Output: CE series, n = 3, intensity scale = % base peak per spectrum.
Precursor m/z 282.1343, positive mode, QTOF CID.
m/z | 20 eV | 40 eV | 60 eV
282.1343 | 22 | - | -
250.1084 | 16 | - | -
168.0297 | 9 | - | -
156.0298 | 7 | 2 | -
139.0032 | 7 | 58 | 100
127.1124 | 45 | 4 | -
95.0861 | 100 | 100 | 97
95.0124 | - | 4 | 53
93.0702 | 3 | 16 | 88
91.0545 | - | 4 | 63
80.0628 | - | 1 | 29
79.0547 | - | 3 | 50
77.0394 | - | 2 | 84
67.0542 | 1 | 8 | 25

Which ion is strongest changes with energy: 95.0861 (C7H11+) at the low end, 139.0032 (C6H3O4+) at the high end.
Ionization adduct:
[M+H]+
Exercise: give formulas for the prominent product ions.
250.1084 C13H16NO4+; 139.0032 C6H3O4+; 127.1124 C8H15O+; 95.0861 C7H11+; 95.0124 C5H3O2+; 93.0702 C7H9+; 91.0545 C7H7+; 80.0628 C6H8+
Anyone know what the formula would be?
C14H19NO5
Name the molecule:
5-[(3-methoxy-2,2,3-trimethylcyclobutyl)carbamoyl]furan-2-carboxylic acid
Annotated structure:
COC1(C)CC(NC(=O)c2ccc(C(=O)O)o2)C1(C)C
